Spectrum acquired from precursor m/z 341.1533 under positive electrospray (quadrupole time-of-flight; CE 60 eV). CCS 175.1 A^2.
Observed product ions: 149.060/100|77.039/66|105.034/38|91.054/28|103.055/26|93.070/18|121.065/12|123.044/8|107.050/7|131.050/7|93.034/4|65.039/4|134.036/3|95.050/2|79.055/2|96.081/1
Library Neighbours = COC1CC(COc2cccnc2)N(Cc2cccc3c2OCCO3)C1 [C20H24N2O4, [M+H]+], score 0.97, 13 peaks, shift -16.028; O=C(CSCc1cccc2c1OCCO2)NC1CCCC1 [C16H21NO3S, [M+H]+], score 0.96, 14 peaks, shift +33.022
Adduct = [M+H]+
Formula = C16H24N2O4S
Precursor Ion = C16H25N2O4S+
Name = N-({1-[(2,3-dihydro-1,4-benzodioxin-5-yl)methyl]piperidin-3-yl}methyl)methanesulfonamide
Smiles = CS(=O)(=O)NCC1CCCN(Cc2cccc3c2OCCO3)C1
